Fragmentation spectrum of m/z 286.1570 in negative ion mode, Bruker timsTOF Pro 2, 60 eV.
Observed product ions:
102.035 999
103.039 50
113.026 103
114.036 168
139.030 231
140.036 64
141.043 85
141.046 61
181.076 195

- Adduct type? [M-H]-
- what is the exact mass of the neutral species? 287.1634
- What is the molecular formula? C16H21N3O2
- What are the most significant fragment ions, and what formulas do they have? 181.076 C12H9N2-, 139.030 C9H3N2-, 114.036 C8H4N-, 113.026 C8H3N-, 102.035 C7H4N-
- In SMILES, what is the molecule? CC(C)CC(NC(=O)c1ccc(C#N)cc1)C(=O)N(C)C
